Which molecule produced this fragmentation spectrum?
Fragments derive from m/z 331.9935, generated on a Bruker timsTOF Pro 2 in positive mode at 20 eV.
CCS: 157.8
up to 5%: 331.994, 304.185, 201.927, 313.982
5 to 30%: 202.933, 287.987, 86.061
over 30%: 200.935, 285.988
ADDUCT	[M+H]+
FORMULA	C12H11BrFNO4
GROUPS	carboxylic acid; amide; benzene ring; morpholine; aryl fluoride; aryl bromide
SMILES	C(=O)(c1cc(F)ccc1Br)N1CCOCC1C(=O)O
